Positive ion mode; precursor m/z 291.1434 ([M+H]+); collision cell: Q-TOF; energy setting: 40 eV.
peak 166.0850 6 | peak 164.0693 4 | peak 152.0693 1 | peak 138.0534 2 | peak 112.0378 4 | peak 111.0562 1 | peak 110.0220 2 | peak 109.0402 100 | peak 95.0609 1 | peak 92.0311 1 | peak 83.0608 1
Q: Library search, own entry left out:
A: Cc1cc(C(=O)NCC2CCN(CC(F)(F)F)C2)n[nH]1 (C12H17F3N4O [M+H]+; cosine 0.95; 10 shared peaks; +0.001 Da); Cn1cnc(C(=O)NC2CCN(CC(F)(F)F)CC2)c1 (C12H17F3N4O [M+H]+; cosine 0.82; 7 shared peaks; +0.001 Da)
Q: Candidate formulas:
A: C12H17F3N4O (+2.3 ppm), C10H14N10O (+3.2 ppm), C14H26O2S2 (-4.5 ppm), C17H22O2S (+7.1 ppm); 20 CHNOPSFCl formulas within 10 ppm
Q: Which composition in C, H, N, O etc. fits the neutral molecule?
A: C12H17F3N4O
Q: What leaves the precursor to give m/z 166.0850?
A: C5H7N3O
Q: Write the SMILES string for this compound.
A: Cn1nccc1C(=O)NCC1CCN(CC(F)(F)F)C1
